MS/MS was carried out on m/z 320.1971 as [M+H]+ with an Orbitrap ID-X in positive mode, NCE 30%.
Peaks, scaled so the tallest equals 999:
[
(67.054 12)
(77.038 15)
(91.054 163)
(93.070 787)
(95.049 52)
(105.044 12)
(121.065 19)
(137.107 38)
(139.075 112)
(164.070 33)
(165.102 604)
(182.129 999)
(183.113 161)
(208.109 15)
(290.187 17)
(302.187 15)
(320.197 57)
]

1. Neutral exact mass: 319.1896
2. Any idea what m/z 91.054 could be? C7H7+
3. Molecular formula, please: C17H25N3O3
4. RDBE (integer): 7
5. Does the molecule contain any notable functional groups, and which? amide
6. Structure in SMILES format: CCc1n[nH]c(=O)c(CNC(=O)C2CC23CCOCC3)c1CC
